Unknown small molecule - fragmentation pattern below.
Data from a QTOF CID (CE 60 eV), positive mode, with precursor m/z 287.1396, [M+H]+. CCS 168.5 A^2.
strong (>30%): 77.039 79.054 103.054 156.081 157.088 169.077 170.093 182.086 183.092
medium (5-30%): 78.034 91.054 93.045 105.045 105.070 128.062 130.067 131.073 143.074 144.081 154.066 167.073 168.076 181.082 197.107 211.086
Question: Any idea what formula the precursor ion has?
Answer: C16H19N2O3+
Question: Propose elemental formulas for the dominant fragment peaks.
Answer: 183.092 C12H11N2+; 157.088 C11H11N+; 103.054 C8H7+; 79.054 C6H7+; 77.039 C6H5+
Question: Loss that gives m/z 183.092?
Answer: C4H8O3
Question: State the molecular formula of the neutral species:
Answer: C16H18N2O3
Question: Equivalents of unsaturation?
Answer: 9
Question: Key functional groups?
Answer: amide, methoxy, benzene ring, pyridine
Question: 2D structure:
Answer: c1(C)cccc(Oc2ncccc2NC(=O)COC)c1C
Question: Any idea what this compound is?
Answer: N-[2-(2,3-dimethylphenoxy)pyridin-3-yl]-2-methoxyacetamide
